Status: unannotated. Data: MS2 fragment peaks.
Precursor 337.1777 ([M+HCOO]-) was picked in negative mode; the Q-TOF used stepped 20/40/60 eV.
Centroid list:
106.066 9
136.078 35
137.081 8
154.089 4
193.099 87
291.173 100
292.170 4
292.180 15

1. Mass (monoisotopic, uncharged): 292.1787
2. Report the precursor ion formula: C17H25N2O5-
3. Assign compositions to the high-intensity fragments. 291.173 C16H23N2O3-; 193.099 C10H13N2O2-; 136.078 C8H10NO-
4. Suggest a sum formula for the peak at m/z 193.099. C10H13N2O2-
5. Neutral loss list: CH2O2 (formic acid from the adduct) to 291.173
6. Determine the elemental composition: C16H24N2O3
7. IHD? 6
8. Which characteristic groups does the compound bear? amide; alcohol; benzene ring
9. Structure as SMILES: CC(C)CCC(=O)NCC(=O)Nc1ccc(CCO)cc1
